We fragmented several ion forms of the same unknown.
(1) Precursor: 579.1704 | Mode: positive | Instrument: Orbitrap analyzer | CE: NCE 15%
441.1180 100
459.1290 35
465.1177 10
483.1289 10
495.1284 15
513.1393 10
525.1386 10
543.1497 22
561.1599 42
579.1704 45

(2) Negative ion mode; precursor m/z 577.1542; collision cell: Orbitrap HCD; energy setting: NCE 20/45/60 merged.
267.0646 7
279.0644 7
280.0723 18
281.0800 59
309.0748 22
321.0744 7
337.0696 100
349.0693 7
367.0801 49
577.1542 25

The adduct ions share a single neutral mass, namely 578.1631 from 579.1704 as [M+H]+; 578.1615 from 577.1542 as [M-H]-.
Question: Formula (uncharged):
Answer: C27H30O14
Question: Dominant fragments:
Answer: from the [M-H]- precursor, 367.0801 C20H15O7-, 337.0696 C19H13O6-, 309.0748 C18H13O5-, 281.0800 C17H13O4-, 280.0723 C17H12O4-
Question: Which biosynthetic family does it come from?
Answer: Shikimates and Phenylpropanoids > Flavonoids > Flavones
Question: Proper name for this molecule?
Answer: chrisin-6,8-C-glycoside
Question: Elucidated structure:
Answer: O=c1cc(-c2ccccc2)oc2c(C3OC(CO)C(O)C(O)C3O)c(O)c(C3OC(CO)C(O)C(O)C3O)c(O)c12
